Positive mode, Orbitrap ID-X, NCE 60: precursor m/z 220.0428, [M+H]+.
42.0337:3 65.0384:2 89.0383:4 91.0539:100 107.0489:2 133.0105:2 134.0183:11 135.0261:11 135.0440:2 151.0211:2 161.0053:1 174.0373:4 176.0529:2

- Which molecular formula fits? C11H9NO2S
- Fragment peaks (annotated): 174.0373 C10H8NS+, 89.0383 C7H5+
- Can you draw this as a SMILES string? Cc1nc(-c2ccc(C(=O)O)cc2)cs1
